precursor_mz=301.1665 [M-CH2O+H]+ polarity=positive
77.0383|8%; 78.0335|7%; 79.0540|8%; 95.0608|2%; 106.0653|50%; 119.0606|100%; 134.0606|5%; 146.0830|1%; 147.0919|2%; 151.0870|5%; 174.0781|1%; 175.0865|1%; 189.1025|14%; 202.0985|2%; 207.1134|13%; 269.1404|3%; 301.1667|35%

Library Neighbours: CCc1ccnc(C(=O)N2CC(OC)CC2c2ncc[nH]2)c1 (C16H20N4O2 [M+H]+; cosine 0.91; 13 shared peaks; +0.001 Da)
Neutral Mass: 330.1692
Candidate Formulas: C17H22N4O3 (+1.8 ppm), C16H27ClN2O3 (-3.7 ppm), C13H28ClFN2O4 (-7.2 ppm); 40 CHNOPSFCl formulas within 10 ppm
Formula: C17H22N4O3
Groups: amide; methoxy; pyridine; pyrrolidine; imidazole
Smiles: COc1ccc(C(=O)N2CC(OC)CC2c2nc(C)c(C)[nH]2)cn1
Instrument: Bruker timsTOF Pro 2
Collision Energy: stepped 20/40/60 eV
Ccs: 171.8
